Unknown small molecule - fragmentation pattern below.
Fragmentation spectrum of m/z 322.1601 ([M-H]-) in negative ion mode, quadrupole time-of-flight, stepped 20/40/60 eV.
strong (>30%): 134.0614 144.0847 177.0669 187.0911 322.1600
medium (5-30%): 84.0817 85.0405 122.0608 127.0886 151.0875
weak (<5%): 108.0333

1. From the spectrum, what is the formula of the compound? C16H25N3O2S
2. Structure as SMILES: Cc1cc(C)c(CNC(=O)N2CCSC(C(C)C)C2)c(=O)[nH]1
